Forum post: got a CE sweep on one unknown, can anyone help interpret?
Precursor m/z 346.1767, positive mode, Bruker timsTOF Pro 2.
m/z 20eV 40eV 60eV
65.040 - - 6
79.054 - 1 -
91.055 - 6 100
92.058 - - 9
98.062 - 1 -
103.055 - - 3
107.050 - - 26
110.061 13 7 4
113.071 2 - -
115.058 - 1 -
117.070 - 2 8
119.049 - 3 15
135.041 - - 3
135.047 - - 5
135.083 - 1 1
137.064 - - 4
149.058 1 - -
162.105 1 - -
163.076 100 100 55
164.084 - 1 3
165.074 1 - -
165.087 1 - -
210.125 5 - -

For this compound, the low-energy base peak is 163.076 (C10H11O2+) and the high-energy base peak is 91.055 (C7H7+).
adduct: [M+H]+
fragments: 163.076 C10H11O2+, 119.049 C8H7O+, 110.061 C6H8NO+, 107.050 C7H7O+, 91.055 C7H7+
formula: C18H23N3O4
smiles: Cc1noc(C)c1CN(C)C(=O)NC(C)c1ccc2c(c1)OCCO2
